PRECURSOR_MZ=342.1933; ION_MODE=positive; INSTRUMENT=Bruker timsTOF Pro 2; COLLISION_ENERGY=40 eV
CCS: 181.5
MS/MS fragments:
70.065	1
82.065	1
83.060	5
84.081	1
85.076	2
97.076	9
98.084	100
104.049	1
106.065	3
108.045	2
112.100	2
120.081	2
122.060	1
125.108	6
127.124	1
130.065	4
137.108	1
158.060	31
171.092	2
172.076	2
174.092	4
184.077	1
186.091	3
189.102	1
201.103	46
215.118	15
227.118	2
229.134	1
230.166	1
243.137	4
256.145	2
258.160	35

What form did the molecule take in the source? [M+H]+. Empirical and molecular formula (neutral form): C18H23N5O2. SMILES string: Cc1nnc(CN2CCN(C3CCN(c4ccccc4)C3=O)CC2)o1.
